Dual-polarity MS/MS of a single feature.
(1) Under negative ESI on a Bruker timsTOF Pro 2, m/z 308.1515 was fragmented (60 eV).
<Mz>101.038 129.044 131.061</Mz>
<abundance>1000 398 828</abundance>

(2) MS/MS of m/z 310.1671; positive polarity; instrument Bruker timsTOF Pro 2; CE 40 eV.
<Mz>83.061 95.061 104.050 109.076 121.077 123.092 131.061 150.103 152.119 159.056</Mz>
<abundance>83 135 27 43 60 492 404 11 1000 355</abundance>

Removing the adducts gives 309.1588 from 308.1515 as [M-H]-, 309.1598 from 310.1671 as [M+H]+.
formula: C17H19N5O
fragments: from the [M+H]+ precursor, 159.056 C9H7N2O+; 152.119 C8H14N3+; 131.061 C8H7N2+; 123.092 C7H11N2+; 95.061 C5H7N2+
smiles: Cn1ccnc1C1CCN(C(=O)Cc2n[nH]c3ccccc23)C1
name: 2-(1H-indazol-3-yl)-1-[3-(1-methyl-1H-imidazol-2-yl)pyrrolidin-1-yl]ethan-1-one
